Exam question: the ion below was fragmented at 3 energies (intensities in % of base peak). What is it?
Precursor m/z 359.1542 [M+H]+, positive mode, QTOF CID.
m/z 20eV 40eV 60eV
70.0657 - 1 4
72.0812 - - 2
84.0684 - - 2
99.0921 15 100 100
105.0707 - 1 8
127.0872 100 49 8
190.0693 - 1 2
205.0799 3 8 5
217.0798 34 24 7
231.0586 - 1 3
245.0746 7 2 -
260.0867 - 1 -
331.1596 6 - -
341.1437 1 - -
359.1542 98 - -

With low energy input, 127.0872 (C6H11N2O+) is the prominent product ion; with high energy input, 99.0921 (C5H11N2+) is.
What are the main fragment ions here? 217.0798 C12H13N2S+, 127.0872 C6H11N2O+, 99.0921 C5H11N2+
Write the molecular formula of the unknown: C18H22N4O2S
Structure, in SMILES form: n1cc(Cc2cccc(C)c2)sc1NC(=O)CN1CCN(C)C(=O)C1
